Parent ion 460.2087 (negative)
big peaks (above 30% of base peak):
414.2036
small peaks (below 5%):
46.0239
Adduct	[M+HCOO]-
Formula	C22H29N3O5
Precursor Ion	C23H30N3O7-
Fragments	414.2036 C22H28N3O5-
Neutral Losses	CH2O2 (formic acid from the adduct) to 414.2036
Groups	ester, amide, methoxy, piperidine, furan
Smiles	COC(=O)c1c(C)[nH]c(C(=O)N2CCC(CC(=O)NCc3ccc(C)o3)CC2)c1C
Instrument	Orbitrap ID-X
Collision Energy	NCE 15
